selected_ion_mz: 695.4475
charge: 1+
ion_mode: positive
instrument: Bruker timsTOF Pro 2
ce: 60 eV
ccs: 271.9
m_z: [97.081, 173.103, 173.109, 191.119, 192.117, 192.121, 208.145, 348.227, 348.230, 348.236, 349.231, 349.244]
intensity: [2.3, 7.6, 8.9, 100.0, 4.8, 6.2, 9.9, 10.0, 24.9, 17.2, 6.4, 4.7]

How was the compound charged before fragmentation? [2M+H]+. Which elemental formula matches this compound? C19H29N3O3. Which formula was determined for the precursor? C38H59N6O6+. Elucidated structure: Cn1cc(C(=O)NC2CCOC3(CCOC3)C2)c(C2CCCCC2)n1. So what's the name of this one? 3-cyclohexyl-N-{2,6-dioxaspiro[4.5]decan-9-yl}-1-methyl-1H-pyrazole-4-carboxamide.
